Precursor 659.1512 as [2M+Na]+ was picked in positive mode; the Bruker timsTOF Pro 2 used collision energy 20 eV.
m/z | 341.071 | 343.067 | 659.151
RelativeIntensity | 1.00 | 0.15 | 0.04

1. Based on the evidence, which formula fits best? C13H19ClN2O3S
